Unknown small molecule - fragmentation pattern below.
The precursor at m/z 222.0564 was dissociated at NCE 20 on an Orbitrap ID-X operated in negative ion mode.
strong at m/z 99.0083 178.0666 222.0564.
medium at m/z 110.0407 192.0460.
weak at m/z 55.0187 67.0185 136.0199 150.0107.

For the [M-H]- case the neutral comes to 222.0564 + 1.0073 = 223.0637 Da.
With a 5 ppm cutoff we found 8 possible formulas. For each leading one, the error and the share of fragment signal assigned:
C6H11ClFN5O +0.3 ppm, 5%
C5H11FN5O2P +1.1 ppm, 4%
C9H12F3NS -2.6 ppm, 40%
C11H10FNO3 -3.6 ppm, 99%
C6H13N3O4S +4.5 ppm, 44%
Peak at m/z 192.0460: consistent with C10H7FNO2- from C11H10FNO3, impossible for C6H13N3O4S.
The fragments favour C11H10FNO3 (-3.6 ppm; RDBE 7).
Product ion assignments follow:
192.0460 C10H7FNO2-, loss of formaldehyde (CH2O)
178.0666 C10H9FNO-, loss of carbon dioxide (CO2)
110.0407 C6H5FN-, loss of C5H4O3
99.0083 C4H3O3-, loss of C7H6FN
67.0185 C4H3O-, loss of C7H6FNO2
Fragment-to-structure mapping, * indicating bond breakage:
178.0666 *C1CC(=O)N(c2ccc(F)cc2)C1
110.0407 *N(*)c1ccc(F)cc1
99.0083 *C(=O)CC(*)C(=O)O
The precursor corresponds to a C11H10FNO3 species with structure O=C(O)C1CC(=O)N(c2ccc(F)cc2)C1.
